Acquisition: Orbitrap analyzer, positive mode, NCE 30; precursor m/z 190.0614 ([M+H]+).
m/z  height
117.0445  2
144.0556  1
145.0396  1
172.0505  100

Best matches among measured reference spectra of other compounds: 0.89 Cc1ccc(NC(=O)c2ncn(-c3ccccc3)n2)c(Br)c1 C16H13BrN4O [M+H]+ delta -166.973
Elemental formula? C9H7N3O2
Which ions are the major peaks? 172.0505 C9H6N3O+
Structure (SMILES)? O=C(O)c1cccnc1-n1cccn1
